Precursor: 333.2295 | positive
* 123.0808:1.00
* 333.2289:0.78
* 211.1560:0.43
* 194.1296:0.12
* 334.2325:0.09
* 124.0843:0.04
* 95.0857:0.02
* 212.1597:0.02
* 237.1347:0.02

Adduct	[M+H]+
Formula	C18H28N4O2
Smiles	Cn1c(CC2CCCCC2NC(=O)C=C2CCCCC2)n[nH]c1=O
Name	2-cyclohexylidene-N-[(1R,2R)-2-[(4-methyl-5-oxo-4,5-dihydro-1H-1,2,4-triazol-3-yl)methyl]cyclohexyl]acetamide
Instrument	Bruker timsTOF Pro 2
Collision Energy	20 eV
Ccs	190.8
